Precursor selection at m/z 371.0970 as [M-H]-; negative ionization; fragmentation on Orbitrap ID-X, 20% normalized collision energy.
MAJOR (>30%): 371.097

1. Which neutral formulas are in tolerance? C21H16N4OS (-0.6 ppm), C15H15F3N4O4 (-0.7 ppm), C13H26ClN2O4PS (+0.9 ppm), C16H16F4N4S (+2.9 ppm), C16H11F3N8 (-4.3 ppm); 69 CHNOPSFCl formulas within 5 ppm
2. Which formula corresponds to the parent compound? C15H15F3N4O4
